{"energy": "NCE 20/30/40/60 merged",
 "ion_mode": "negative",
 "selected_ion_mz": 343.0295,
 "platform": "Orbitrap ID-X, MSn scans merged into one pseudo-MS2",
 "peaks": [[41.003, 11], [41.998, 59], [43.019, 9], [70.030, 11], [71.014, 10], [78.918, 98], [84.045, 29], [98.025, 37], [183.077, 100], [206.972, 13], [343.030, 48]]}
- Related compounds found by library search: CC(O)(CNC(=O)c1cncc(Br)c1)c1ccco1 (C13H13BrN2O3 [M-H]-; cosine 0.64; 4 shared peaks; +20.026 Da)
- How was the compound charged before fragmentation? [M-H]-
- Molecular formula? C13H17BrN2O4
- Proposed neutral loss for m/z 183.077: C5H5BrO
- Substructure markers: 78.918 = bromide, 41.998 = cyanate
- Report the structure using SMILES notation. Cc1cc(C(=O)NCC(O)CN2CCCC2=O)oc1Br
